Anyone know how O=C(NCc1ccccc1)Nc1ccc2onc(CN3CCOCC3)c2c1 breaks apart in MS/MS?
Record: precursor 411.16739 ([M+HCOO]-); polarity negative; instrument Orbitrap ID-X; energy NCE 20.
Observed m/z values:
265.08535:100 365.16161:45[C20H21N4O3-] 132.03294:13[C7H4N2O-] 44.99799:6 232.10901:3[C12H14N3O2-]
